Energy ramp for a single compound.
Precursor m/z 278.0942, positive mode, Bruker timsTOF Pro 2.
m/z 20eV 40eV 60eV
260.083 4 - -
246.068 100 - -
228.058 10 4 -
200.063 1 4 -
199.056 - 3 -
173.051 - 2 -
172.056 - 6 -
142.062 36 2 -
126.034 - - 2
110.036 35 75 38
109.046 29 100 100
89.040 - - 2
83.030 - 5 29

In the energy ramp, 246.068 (C12H9FN3O2+) starts as the base peak and 109.046 (C7H6F+) ends as it.
Adduct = [M+H]+
Formula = C13H12FN3O3
Smiles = C(=O)(Cc1cccc(F)c1)Nc1c[nH]nc1C(=O)OC
